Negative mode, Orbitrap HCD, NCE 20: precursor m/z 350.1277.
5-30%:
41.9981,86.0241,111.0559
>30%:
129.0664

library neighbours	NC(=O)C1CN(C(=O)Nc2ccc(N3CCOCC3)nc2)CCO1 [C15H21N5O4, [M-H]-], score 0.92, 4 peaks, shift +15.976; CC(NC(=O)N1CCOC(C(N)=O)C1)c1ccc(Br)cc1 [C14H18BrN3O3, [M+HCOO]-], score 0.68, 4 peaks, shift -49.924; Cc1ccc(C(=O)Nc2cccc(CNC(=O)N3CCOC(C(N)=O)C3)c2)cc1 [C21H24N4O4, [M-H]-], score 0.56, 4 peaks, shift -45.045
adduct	[M-H]-
neutral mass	351.1350
formula	C17H22ClN3O3
smiles	NC(=O)C1CN(C(=O)NCC2(c3ccc(Cl)cc3)CCC2)CCO1
